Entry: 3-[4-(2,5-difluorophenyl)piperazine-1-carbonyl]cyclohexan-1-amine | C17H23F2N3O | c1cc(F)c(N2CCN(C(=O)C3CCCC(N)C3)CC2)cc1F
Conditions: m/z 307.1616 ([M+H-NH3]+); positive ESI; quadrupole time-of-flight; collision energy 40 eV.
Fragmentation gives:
307.1618|4.7 225.0830|4.0 199.1048|70.6
197.0896|4.1 156.0628|22.8 81.0700|100.0
79.0543|21.7 77.0388|3.5
